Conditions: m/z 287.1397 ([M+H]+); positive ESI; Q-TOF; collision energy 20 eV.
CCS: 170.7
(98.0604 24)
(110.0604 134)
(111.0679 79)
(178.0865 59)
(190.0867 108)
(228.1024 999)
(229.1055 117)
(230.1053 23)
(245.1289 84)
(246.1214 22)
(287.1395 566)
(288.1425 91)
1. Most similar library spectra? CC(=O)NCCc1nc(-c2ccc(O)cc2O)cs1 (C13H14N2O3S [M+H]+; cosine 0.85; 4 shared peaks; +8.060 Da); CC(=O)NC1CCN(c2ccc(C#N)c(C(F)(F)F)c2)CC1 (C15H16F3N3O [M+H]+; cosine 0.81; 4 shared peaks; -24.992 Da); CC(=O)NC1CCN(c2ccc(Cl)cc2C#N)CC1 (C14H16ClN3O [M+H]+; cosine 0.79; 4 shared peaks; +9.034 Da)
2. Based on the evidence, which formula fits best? C16H18N2O3
3. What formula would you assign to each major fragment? 245.1289 C14H17N2O2+, 190.0867 C11H12NO2+, 178.0865 C10H12NO2+, 111.0679 C6H9NO+, 110.0604 C6H8NO+
4. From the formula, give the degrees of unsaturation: 9
5. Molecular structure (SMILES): Cc1nc(C)c(CN2CCCc3c(C(=O)O)cccc32)o1
